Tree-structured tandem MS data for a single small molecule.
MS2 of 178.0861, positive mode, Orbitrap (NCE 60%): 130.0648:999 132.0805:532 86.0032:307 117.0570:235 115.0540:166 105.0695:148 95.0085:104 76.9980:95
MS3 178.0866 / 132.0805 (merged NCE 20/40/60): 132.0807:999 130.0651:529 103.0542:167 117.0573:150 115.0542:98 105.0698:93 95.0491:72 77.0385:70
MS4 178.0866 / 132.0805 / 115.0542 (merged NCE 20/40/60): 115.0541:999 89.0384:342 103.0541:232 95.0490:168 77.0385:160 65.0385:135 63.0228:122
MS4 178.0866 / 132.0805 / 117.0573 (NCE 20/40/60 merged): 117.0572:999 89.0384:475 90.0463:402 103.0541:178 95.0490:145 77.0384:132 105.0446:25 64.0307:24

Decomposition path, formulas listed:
C10H12NO2+, minus CH2O2 gives C9H10N+, minus H3N gives C9H7+
C10H12NO2+, minus CH2O2 gives C9H10N+, minus CH3 gives C8H7N+
How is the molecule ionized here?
[M+H]+
Best-fit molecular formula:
C10H11NO2
Which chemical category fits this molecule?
Organoheterocyclic compounds / Tetrahydroisoquinolines
Canonical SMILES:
O=C(O)C1Cc2ccccc2CN1
